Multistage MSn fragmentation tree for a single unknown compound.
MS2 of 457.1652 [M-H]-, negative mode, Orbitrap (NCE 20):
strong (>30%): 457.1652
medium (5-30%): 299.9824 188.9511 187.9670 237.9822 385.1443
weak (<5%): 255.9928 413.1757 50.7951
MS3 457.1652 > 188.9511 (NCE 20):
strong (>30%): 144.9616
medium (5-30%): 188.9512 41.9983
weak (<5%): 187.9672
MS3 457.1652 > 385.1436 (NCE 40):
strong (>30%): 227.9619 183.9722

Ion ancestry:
C22H31Cl2N2O4- -(C3H4O2)-> C19H27Cl2N2O2-
formula: C22H32Cl2N2O4
smiles: CCCCCN(CCCCC)C(=O)C(CCC(=O)O)NC(=O)c1ccc(Cl)c(Cl)c1
name: Lorglumide
